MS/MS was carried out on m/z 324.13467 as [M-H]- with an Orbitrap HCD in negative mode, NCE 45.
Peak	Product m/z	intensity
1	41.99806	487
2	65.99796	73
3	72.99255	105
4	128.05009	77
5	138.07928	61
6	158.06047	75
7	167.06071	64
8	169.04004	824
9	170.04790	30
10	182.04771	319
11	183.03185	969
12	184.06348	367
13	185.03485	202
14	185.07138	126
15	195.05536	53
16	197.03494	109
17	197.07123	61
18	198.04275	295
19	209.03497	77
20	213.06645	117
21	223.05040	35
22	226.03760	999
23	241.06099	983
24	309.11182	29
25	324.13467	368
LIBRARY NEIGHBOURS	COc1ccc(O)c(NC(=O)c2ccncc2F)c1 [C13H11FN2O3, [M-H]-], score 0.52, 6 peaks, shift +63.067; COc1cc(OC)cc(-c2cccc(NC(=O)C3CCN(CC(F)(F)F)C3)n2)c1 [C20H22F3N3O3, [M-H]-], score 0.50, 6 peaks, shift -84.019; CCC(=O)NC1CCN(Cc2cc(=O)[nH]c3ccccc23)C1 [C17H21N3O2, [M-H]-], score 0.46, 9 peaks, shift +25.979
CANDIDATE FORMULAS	C15H23ClF3NO (-0.2 ppm), C12H20N7O2P (+1.0 ppm), C10H20F5N3O3 (-1.6 ppm), C18H19N3O3 (-2.1 ppm); 20 CHNOPSFCl formulas within 5 ppm
FORMULA	C18H19N3O3
SMILES	C(=O)(Nc1cc(C(C)(C)C)no1)c1ccnc2ccc(OC)cc12
NAME	N-(3-tert-butyl-1,2-oxazol-5-yl)-6-methoxyquinoline-4-carboxamide
